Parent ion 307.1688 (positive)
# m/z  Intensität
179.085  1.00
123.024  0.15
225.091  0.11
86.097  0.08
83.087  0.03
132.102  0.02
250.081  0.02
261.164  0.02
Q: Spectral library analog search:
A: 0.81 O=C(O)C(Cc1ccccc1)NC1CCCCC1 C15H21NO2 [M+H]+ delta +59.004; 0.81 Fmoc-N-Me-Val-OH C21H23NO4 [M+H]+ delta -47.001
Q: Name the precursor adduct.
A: [M+H]+
Q: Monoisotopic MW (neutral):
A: 306.1613
Q: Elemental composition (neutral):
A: C13H26N2O4S
Q: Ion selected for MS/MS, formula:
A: C13H27N2O4S+
Q: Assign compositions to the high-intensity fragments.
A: 225.091 C7H17N2O4S+, 179.085 C6H15N2O2S+, 86.097 C5H12N+
Q: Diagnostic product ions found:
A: 86.097 = leucine/isoleucine immonium
Q: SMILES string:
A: CCC(C)C(NS(=O)(=O)N(C)C1CCCCC1)C(=O)O
Q: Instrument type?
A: Bruker timsTOF Pro 2
Q: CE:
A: 20 eV
Q: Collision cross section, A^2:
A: 169.1
